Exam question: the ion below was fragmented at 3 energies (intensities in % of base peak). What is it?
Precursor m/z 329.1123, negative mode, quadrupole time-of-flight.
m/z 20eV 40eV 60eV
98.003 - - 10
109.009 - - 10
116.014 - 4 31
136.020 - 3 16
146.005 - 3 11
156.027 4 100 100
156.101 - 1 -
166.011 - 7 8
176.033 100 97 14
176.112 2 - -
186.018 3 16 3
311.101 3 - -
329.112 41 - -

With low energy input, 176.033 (C7H5F3NO-) is the prominent product ion; with high energy input, 156.027 (C7H4F2NO-) is.
Question: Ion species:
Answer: [M-H]-
Question: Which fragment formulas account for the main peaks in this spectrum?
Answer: 186.018 C8H3F3NO-, 176.033 C7H5F3NO-, 156.027 C7H4F2NO-, 136.020 C7H3FNO-, 116.014 C7H2NO-, 98.003 C7N-
Question: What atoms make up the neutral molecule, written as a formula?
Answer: C15H17F3N2O3
Question: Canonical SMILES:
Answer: CC(NC(=O)C1CCC1)C(=O)Nc1cc(C(F)(F)F)ccc1O
